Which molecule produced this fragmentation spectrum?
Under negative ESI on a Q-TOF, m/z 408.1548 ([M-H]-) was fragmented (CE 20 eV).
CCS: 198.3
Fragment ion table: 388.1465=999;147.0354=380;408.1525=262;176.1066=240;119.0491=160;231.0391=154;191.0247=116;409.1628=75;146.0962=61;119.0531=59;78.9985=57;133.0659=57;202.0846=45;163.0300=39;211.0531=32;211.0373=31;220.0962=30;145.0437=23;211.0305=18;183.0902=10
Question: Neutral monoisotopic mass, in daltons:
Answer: 409.1613
Question: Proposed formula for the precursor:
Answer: C20H21F3N3O3-
Question: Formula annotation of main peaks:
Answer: 388.1465 C20H20F2N3O3-, 176.1066 C11H14NO-, 119.0491 C8H7O-
Question: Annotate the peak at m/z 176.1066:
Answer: C11H14NO-
Question: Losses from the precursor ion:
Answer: FH (hydrogen fluoride) to 388.1465
Question: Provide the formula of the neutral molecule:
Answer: C20H22F3N3O3
Question: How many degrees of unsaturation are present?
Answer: 10
Question: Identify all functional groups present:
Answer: urea; benzene ring; pyridine; morpholine; trifluoromethyl
Question: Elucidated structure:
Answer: CC1(c2ccccc2)CN(C(=O)NCc2cccnc2OCC(F)(F)F)CCO1
